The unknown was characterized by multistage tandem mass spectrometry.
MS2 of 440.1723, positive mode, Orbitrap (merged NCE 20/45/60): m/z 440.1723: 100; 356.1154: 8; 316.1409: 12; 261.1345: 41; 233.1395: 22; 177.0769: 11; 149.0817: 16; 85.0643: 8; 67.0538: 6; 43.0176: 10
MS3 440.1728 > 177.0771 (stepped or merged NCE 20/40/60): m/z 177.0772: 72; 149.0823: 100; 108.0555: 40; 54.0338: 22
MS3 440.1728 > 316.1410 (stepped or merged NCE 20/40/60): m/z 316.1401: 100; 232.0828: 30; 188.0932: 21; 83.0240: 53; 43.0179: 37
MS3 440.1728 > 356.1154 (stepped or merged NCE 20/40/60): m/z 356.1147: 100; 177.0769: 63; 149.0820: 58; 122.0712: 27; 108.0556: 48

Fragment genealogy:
C22H23FN5O4+ -(C5H8O)-> C17H15FN5O3+
ADDUCT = [M+H]+
FORMULA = C22H22FN5O4
SMILES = Cc1cn2c3c(=O)n(CC(=O)c4ccc(F)cc4)c(=O)n(C)c3nc2n1CC1CCCO1
